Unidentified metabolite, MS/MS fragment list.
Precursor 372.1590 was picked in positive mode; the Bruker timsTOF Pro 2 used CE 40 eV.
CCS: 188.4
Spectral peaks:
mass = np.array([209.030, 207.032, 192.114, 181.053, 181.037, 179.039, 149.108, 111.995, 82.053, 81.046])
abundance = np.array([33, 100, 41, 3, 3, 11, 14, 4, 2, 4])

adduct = [M+H]+
formula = C19H22ClN5O
smiles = CCc1nc2ccc(Cl)cn2c1C(=O)N1CCC(Cc2ncc[nH]2)CC1
